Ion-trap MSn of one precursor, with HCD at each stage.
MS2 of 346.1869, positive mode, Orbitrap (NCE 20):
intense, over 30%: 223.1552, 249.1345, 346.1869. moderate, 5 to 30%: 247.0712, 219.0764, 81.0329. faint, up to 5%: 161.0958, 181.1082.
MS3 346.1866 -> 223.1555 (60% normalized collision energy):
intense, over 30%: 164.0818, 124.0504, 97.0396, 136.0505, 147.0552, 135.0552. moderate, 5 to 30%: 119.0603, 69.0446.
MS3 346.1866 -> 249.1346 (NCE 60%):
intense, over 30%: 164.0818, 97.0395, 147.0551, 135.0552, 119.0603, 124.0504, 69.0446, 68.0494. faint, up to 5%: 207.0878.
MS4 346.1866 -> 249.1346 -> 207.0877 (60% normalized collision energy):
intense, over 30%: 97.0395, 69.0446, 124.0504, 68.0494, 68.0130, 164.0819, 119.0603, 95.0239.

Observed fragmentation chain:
C17H24N5O3+ -(C6H5NO2)-> C11H19N4O+
C17H24N5O3+ -(C5H7NO)-> C12H17N4O2+ -(C3H6)-> C9H11N4O2+
How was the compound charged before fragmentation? [M+H]+. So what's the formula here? C17H23N5O3. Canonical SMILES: CCCOc1nccnc1N1CCC(NC(=O)NCc2ccco2)C1. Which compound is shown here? 1-[(FURAN-2-YL)METHYL]-3-[1-(3-PROPOXYPYRAZIN-2-YL)PYRROLIDIN-3-YL]UREA.
